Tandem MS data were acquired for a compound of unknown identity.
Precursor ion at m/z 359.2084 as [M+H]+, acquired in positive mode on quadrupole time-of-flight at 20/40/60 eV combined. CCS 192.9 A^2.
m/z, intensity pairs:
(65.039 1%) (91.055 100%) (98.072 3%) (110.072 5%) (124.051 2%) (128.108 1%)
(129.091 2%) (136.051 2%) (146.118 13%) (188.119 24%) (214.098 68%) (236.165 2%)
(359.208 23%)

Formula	C19H26N4O3
Smiles	Cc1cc(NC(=O)NCC2(CO)CCOCC2)n(Cc2ccccc2)n1
